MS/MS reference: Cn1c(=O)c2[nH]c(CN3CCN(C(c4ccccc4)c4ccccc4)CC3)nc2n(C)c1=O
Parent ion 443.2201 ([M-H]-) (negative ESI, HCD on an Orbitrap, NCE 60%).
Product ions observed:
<5% | 205.072 218.068 219.075 220.083
5-30% | 177.041 232.083
>30% | 192.064
